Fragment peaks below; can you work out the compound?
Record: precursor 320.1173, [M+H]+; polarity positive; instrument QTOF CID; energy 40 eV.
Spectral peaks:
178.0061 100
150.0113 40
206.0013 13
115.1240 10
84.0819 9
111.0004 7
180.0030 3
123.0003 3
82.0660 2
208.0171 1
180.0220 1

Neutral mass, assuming [M+H]+: 320.1173 - 1.0073 = 319.1100 Da.
Of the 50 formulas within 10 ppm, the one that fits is C16H18ClN3O2 (+4.0 ppm, RDBE 9).
Major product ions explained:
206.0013 C10H5ClNO2+, loss of C6H14N2
178.0061 C9H5ClNO+, loss of C7H14N2O
150.0113 C8H5ClN+, loss of C8H14N2O2
115.1240 C6H15N2+, loss of C10H4ClNO2
84.0819 C5H10N+, loss of C11H9ClN2O2
Product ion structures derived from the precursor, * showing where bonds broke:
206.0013 *C(=O)c1conc1-c1ccc(Cl)cc1
178.0061 *c1conc1-c1ccc(Cl)cc1
115.1240 *N1CCC(CNC)C1
Hence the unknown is CNCC1CCN(C(=O)c2conc2-c2ccc(Cl)cc2)C1, corresponding to C16H18ClN3O2.
